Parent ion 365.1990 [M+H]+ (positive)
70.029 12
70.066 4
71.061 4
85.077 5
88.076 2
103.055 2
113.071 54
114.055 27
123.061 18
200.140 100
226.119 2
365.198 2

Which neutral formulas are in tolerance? C9H27F2N8O3P (+1.5 ppm), C18H25FN4O3 (+1.8 ppm), C13H29ClN8S (-2.0 ppm), C13H26ClFN8O (+4.1 ppm); 47 CHNOPSFCl formulas within 10 ppm
Formula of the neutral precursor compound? C18H25FN4O3
Annotate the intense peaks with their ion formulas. 200.140 C9H18N3O2+, 114.055 C5H8NO2+, 113.071 C5H9N2O+
Name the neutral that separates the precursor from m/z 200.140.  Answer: C9H8FNO
Q: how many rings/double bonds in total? 8
Structural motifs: urea; benzene ring; piperazine; morpholine; aryl fluoride
Annotation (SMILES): Cc1ccc(CNC(=O)N2CCN(C(=O)N3CCOCC3)CC2)cc1F
MS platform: Bruker timsTOF Pro 2
CE: 20/40/60 eV combined
Collision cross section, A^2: 177.8
